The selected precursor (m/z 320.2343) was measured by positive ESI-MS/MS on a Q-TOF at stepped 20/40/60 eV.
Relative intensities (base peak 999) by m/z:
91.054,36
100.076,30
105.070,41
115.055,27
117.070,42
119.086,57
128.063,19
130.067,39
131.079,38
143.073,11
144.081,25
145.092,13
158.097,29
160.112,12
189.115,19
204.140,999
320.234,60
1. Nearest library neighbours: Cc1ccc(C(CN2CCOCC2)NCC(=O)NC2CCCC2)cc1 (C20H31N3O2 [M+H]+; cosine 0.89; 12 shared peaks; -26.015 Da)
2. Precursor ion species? [M+H]+
3. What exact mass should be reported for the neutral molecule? 319.2260
4. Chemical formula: C18H29N3O2
5. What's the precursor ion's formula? C18H30N3O2+
6. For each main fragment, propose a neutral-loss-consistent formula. 204.140 C13H18NO+, 130.067 C9H8N+, 119.086 C9H11+, 117.070 C9H9+, 105.070 C8H9+, 100.076 C5H10NO+, 91.054 C7H7+
7. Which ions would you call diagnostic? 100.076 = methylene-morpholinium, 91.054 = benzyl/tropylium
8. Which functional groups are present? amide, secondary amine, tertiary amine, benzene ring, morpholine
9. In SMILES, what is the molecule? CC(C)NC(=O)CNC(CN1CCOCC1)c1ccccc1C
